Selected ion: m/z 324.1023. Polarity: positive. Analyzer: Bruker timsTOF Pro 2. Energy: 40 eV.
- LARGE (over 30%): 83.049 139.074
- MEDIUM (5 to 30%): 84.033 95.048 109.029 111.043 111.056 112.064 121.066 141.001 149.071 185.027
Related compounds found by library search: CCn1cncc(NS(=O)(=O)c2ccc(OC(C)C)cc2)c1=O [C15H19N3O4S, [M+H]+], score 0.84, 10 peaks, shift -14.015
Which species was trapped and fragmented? [M+H]+
Predicted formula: C14H17N3O4S
Precursor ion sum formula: C14H18N3O4S+
Determine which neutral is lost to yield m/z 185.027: C6H9N3O
Known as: 4-ethoxy-N-(1-ethyl-6-oxo-1,6-dihydropyrimidin-5-yl)benzene-1-sulfonamide
Structural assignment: CCOc1ccc(S(=O)(=O)Nc2cncn(CC)c2=O)cc1
